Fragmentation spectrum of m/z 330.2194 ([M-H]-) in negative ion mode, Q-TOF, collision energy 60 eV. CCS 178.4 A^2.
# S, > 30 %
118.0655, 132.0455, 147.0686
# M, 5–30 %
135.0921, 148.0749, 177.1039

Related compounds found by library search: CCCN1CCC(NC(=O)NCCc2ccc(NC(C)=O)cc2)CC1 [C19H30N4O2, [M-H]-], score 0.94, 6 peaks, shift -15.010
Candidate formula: C19H29N3O2
Precursor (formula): C19H28N3O2-
SMILES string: c1cc(CCNC(=O)NC2CC(C)CC(C)C2)ccc1NC(C)=O
